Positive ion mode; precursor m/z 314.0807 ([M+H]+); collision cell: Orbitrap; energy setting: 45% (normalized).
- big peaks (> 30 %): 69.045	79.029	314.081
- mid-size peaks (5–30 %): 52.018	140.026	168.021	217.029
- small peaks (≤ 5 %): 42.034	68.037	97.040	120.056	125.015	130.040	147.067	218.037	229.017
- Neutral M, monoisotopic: 313.0730
- Formulas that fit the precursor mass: C15H12ClN5O (+1.2 ppm), C10H17F2N3O2S2 (+1.3 ppm), C13H17ClN3O2P (-4.0 ppm); 30 CHNOPSFCl formulas within 5 ppm
- Formula: C15H12ClN5O
- Major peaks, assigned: 168.021 C8H7ClNO+, 140.026 C7H7ClN+, 79.029 C4H3N2+, 69.045 C3H5N2+, 52.018 C3H2N+
- Please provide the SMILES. Cc1c(Cl)cccc1NC(=O)c1ccc(-n2ccnc2)nn1
